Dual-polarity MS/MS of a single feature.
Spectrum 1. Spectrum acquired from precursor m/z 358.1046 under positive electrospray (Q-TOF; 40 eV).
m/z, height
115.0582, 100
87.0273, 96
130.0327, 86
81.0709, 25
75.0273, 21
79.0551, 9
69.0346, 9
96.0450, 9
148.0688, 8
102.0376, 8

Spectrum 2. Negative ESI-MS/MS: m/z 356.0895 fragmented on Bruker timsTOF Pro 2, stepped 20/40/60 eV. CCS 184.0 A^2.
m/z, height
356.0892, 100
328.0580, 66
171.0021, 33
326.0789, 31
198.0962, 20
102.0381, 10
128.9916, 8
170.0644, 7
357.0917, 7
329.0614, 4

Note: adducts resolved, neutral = 357.0973 from 358.1046 as [M+H]+, 357.0968 from 356.0895 as [M-H]-.
formula	C17H21ClFNO2S
fragments	from the [M-H]- precursor, 328.0580 C15H16ClFNO2S-; 326.0789 C16H18ClFNOS-; 198.0962 C10H16NOS-; 171.0021 C8H5ClFO-; 102.0381 C4H8NS-
smiles	C(=O)(NCC1(SCC)CC1)C1CCOC1c1ccc(Cl)c(F)c1
